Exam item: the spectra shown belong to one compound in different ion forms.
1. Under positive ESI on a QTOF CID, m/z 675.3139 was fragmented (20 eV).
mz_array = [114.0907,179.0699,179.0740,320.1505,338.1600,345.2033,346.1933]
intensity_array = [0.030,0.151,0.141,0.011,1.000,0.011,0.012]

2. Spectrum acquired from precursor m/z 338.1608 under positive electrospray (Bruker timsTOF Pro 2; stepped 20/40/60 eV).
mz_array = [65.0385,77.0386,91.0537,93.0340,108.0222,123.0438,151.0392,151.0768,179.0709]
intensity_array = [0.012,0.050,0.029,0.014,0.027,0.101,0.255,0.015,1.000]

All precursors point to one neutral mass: 337.1533 from 675.3139 as [2M+H]+; 337.1535 from 338.1608 as [M+H]+.
{"formula": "C17H23NO6", "fragments": "from the [M+H]+ precursor, 179.0709 C10H11O3+; 151.0392 C8H7O3+; 123.0438 C7H7O2+; 77.0386 C6H5+", "smiles": "C(=O)(O)CN(C(=O)c1ccc(OC)c(OCC)c1)C1CCOCC1"}
